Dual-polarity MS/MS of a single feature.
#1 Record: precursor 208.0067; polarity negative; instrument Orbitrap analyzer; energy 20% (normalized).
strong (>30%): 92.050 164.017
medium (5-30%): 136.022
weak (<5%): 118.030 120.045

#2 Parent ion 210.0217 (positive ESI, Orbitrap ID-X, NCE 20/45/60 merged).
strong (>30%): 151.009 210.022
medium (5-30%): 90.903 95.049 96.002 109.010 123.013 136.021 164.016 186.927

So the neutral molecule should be 209.0140 from 208.0067 as [M-H]-, 209.0144 from 210.0217 as [M+H]+.
formula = C9H7NO3S
fragments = from the [M+H]+ precursor, 164.016 C8H6NOS+, 151.009 C7H5NOS+, 136.021 C7H6NS+, 123.013 C6H5NS+
smiles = O=C(O)Cn1sc(=O)c2ccccc21
